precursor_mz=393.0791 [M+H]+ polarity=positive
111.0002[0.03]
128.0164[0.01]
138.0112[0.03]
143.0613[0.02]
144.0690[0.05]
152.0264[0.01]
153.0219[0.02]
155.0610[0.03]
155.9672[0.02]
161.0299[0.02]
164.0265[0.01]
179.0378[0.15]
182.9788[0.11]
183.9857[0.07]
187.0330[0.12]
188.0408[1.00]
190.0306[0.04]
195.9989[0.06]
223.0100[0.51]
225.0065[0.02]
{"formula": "C17H17ClN4O3S", "fragments": "223.0100 C10H8ClN2S+, 188.0408 C10H8N2S+, 187.0330 C10H7N2S+", "groups": "amide, benzene ring, thiazole, aryl chloride", "smiles": "N(C(C)=O)(c1ccc(Cl)cc1)c1nc(Cn2c(C(C)C)noc2=O)cs1", "instrument": "Bruker timsTOF Pro 2", "collision_energy": "60 eV", "ccs": "187.5"}
